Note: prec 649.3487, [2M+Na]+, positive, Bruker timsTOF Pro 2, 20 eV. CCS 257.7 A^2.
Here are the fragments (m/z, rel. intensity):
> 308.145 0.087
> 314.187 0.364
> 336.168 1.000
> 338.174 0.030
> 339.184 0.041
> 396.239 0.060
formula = C18H23N3O2
